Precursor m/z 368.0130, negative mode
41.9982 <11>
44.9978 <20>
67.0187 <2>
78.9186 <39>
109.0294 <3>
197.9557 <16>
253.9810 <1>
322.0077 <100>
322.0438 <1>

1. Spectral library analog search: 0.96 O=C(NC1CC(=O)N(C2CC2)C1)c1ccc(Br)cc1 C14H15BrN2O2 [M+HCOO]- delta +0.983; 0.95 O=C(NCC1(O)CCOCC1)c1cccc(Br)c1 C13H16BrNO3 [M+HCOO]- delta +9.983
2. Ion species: [M+HCOO]-
3. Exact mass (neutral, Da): 323.0157
4. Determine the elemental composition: C14H14BrNO3
5. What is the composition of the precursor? C15H15BrNO5-
6. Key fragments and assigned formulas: 322.0077 C14H13BrNO3-; 197.9557 C7H5BrNO-; 78.9186 Br-; 41.9982 CNO-
7. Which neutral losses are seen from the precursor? CH2O2 (formic acid from the adduct) to 322.0077
8. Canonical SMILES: c1ccc(C(=O)NCCC(O)c2ccoc2)cc1Br
9. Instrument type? Orbitrap ID-X
10. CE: stepped or merged NCE 15/20/60
